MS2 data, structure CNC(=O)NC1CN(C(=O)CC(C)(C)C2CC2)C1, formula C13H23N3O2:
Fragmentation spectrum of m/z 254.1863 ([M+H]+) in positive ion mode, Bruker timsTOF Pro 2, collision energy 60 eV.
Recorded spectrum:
#1 131.0789	25
#2 113.0709	37
#3 112.0632	18
#4 107.0865	18
#5 99.0551	53
#6 91.0549	98
#7 83.0858	100
#8 79.0556	32
#9 77.0405	32
#10 70.0662	72
#11 69.0696	20
#12 69.0457	48
CCS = 162.2
